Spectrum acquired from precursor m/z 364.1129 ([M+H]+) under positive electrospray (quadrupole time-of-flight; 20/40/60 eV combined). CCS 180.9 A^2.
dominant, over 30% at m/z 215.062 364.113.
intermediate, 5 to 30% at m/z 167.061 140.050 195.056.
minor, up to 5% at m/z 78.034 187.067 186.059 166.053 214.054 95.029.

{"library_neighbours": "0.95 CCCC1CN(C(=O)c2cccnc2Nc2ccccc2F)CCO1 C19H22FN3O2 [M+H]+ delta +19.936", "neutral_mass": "363.1053", "formula": "C17H18FN3O3S", "smiles": "CC1CN(C(=O)c2cccnc2Nc2ccccc2F)CCS1(=O)=O", "name": "4-{2-[(2-fluorophenyl)amino]pyridine-3-carbonyl}-2-methyl-1lambda6-thiomorpholine-1,1-dione"}
